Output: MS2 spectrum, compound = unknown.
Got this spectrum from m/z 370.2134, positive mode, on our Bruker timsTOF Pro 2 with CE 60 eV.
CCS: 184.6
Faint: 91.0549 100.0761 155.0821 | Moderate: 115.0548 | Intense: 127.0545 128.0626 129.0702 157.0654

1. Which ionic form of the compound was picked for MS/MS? [M+H]+
2. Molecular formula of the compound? C21H27N3O3
3. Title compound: N-[(furan-2-yl)(phenyl)methyl]-3-methyl-4-(morpholin-4-yl)pyrrolidine-1-carboxamide
4. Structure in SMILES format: CC1CN(C(=O)NC(c2ccccc2)c2ccco2)CC1N1CCOCC1
